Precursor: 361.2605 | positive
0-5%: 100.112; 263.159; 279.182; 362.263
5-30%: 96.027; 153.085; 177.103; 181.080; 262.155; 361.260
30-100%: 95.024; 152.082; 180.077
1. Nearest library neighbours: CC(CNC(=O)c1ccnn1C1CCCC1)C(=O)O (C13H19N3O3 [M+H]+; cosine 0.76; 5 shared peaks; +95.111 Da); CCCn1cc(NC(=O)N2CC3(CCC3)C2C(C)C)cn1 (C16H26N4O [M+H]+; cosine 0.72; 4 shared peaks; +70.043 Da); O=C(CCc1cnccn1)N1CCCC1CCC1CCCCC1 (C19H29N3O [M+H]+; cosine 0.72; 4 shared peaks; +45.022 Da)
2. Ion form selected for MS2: [M+H]+
3. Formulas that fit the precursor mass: C20H32N4O2 (+1.9 ppm), C10H30F2N10O2 (+3.0 ppm), C15H33ClN8 (+4.3 ppm); 18 CHNOPSFCl formulas within 10 ppm
4. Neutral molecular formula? C20H32N4O2
5. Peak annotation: 262.155 C14H20N3O2+; 180.077 C8H10N3O2+; 177.103 C10H13N2O+; 152.082 C7H10N3O+; 95.024 C4H3N2O+
6. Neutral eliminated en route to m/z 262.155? C6H13N
7. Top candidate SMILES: CCN(CC(=O)N1CCCCCC1)C(=O)c1ccn(C2CCCCC2)n1
8. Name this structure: N-[2-(azepan-1-yl)-2-oxoethyl]-1-cyclohexyl-N-ethyl-1H-pyrazole-3-carboxamide
9. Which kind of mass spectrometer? Bruker timsTOF Pro 2
10. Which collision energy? 20/40/60 eV combined
11. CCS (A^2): 188.5
